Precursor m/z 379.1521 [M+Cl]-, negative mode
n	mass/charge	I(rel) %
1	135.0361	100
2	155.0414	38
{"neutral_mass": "344.1824", "candidate_formulas": "C16H23F3N4O (+0.9 ppm), C10H25FN6O6 (+2.1 ppm), C15H28ClF3N2O (-4.4 ppm); 46 CHNOPSFCl formulas within 10 ppm", "formula": "C16H23F3N4O", "precursor_ion": "C16H23ClF3N4O-", "fragments": "155.0414 C7H5F2N2-, 135.0361 C7H4FN2-", "smiles": "Cc1cc(NC(=O)NCC2CCCCN(C)C2)cnc1C(F)(F)F", "instrument": "Bruker timsTOF Pro 2", "collision_energy": "60 eV", "ccs": "193.0"}
